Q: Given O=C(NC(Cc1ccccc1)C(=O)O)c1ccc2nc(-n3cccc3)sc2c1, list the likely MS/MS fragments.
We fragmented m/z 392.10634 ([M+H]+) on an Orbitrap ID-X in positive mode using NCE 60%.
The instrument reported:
155.05983:28 172.02112:19 175.03204:4 198.02405:6[C11H6N2S+] 199.03194:100[C11H7N2S+] 200.03970:16[C11H8N2S+] 203.02681:8[C10H7N2OS+] 217.04259:5 227.02698:33[C12H7N2OS+] 232.02963:4[C11H8N2O2S+]
